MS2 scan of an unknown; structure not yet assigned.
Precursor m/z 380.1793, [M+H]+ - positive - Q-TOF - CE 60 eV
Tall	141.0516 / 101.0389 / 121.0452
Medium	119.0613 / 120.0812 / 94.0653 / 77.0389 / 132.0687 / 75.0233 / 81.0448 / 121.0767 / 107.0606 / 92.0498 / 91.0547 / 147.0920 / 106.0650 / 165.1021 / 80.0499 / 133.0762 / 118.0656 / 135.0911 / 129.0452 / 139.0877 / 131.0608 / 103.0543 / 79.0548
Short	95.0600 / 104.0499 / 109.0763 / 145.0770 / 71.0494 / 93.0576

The [M+H]+ assignment implies a neutral mass of 380.1793 - 1.0073 = 379.1720 Da.
Taking C19H23F2N3O3 from the 75 candidates at 10 ppm (+3.4 ppm error, RDBE 9).
So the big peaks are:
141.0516 C8H7F2+, loss of C11H17N3O3
121.0452 C8H6F+, loss of C11H18FN3O3
120.0812 C8H10N+, loss of C11H14F2N2O3
101.0389 C8H5+, loss of C11H19F2N3O3
94.0653 C6H8N+, loss of C13H16F2N2O3
Pretty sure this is COCCn1cc(C2OCCC2C(=O)NCCc2c(F)cccc2F)cn1 - formula checks out as C19H23F2N3O3.
